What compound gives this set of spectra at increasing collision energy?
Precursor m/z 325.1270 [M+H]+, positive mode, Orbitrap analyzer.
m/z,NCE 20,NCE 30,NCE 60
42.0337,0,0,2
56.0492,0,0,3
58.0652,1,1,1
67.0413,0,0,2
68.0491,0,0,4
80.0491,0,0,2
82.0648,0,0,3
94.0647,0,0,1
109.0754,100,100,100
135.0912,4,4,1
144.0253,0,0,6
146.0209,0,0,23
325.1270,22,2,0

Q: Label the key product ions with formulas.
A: 146.0209 C6H3F3N+; 109.0754 C6H9N2+
Q: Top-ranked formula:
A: C15H15F3N4O
Q: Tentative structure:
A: Cn1ncc2c1CCCN(C(=O)c1ncccc1C(F)(F)F)C2
